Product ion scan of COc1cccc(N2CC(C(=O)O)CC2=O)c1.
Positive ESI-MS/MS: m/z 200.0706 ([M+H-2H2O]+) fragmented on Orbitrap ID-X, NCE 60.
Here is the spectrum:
large [above 30% of base peak] at m/z 144.080 [C10H10N+] 143.073 [C10H9N+] 172.075 [C11H10NO+] 115.054.
medium [5-30%] at m/z 95.049 [C6H7O+] 128.049 [C9H6N+] 145.064 [C10H9O+] 103.054 91.054 [C7H7+] 142.065 [C10H8N+] 129.057 [C9H7N+] 117.069.
